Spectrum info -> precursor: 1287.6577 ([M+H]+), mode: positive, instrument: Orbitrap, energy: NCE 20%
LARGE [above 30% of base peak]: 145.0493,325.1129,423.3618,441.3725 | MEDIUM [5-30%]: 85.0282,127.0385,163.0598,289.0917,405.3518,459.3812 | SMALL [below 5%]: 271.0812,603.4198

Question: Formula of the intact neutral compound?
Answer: C60H102O29
Question: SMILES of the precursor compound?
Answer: CC(CCC(OC1OC(COC2OC(CO)C(O)C(O)C2O)C(O)C(O)C1OC1OC(CO)C(O)C(O)C1O)C(C)(C)O)C1CCC2(C)C3CC=C4C(CCC(OC5OC(CO)C(OC6OC(CO)C(O)C(O)C6O)C(O)C5O)C4(C)C)C3(C)C(O)CC12C
Question: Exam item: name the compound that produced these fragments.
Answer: Isomogroside V
